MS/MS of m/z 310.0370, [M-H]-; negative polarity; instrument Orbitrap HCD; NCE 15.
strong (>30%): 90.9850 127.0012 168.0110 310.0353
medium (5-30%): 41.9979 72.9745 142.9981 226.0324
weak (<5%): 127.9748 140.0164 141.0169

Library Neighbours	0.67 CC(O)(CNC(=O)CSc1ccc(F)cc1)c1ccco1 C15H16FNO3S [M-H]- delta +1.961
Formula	C14H14FNO2S2
Precursor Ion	C14H13FNO2S2-
Smiles	O=C(CSc1ccc(F)cc1)NCC(O)c1ccsc1
